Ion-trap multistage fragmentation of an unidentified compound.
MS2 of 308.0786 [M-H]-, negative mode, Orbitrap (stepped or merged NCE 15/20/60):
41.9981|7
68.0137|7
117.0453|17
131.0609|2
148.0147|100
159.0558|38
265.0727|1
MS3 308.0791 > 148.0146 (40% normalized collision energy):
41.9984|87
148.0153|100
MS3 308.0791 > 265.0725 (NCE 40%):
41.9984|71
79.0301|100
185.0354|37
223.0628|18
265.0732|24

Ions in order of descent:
C15H10N5O3- -(C9H8N2O)-> C6H2N3O2-
C15H10N5O3- -(CHNO)-> C14H9N4O2-
1. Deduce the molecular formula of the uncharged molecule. C15H11N5O3
2. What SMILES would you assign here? NC(=O)c1nccnc1C(=O)Nc1cccc(-c2ncco2)c1
